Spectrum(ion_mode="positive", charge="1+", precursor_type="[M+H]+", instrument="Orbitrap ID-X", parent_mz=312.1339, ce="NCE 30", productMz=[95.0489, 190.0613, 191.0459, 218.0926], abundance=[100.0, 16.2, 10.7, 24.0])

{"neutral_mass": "311.1270", "formula": "C17H17N3O3", "fragments": "218.0926 C11H12N3O2+, 190.0613 C9H8N3O2+, 95.0489 C6H7O+", "groups": "amide; benzene ring; furan", "smiles": "c12ccccc1c(C(=O)NC(C)c1ccco1)nn(CC)c2=O"}
